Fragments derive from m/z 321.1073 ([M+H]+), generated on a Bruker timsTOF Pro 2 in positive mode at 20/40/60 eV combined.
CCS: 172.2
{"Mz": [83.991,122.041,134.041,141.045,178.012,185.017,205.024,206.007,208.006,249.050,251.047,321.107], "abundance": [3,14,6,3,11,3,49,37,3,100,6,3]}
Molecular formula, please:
C16H17FN2O2S
Resolved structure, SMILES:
CC1(C)COCCN1C(=O)c1csc(-c2ccccc2F)n1
